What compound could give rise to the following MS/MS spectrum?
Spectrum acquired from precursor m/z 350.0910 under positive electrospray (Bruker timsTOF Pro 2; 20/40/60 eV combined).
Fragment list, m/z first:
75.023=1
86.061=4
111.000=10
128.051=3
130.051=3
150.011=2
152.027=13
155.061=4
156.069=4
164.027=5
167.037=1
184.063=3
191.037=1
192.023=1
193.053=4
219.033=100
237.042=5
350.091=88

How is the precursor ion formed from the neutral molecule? [M+H]+. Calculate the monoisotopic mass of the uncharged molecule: 349.0829. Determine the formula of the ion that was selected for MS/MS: C16H17ClN3O4+. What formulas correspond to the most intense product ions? 219.033 C11H8ClN2O+, 193.053 C10H10ClN2+, 156.069 C10H8N2+, 155.061 C10H7N2+, 130.051 C5H8NO3+, 111.000 C6H4Cl+, 86.061 C4H8NO+. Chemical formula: C16H16ClN3O4. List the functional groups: carboxylic acid, amide, benzene ring, morpholine, pyrazole, aryl chloride. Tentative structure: Cc1c(C(=O)N2CCOCC2C(=O)O)cnn1-c1cccc(Cl)c1.
